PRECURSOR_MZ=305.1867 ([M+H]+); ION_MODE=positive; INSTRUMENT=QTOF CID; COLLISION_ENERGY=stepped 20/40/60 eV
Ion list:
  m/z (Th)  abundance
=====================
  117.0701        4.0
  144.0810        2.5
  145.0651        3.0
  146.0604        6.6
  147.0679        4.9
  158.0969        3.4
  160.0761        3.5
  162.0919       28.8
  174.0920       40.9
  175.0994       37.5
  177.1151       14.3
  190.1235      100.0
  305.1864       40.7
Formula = C17H24N2O3
Smiles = N1(C(=O)CN2CCCc3c(C)ccc(OC)c32)CCOCC1
Name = 2-(8-methoxy-5-methyl-1,2,3,4-tetrahydroquinolin-1-yl)-1-(morpholin-4-yl)ethan-1-one
